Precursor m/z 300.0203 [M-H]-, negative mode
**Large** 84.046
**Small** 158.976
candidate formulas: C7H10F3N5OS2 (-1.0 ppm), C13H13Cl2NO3 (+1.1 ppm), C9H5F6N3O2 (-3.4 ppm), C15H3F4N3 (+4.2 ppm), C8H11F3N3O2PS (+4.7 ppm); 58 CHNOPSFCl formulas within 10 ppm
formula: C13H13Cl2NO3
rdbe: 7
smiles: O=C(O)C1(C(=O)NCCc2ccc(Cl)cc2Cl)CC1
instrument: Bruker timsTOF Pro 2
collision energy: 60 eV
ccs: 168.9
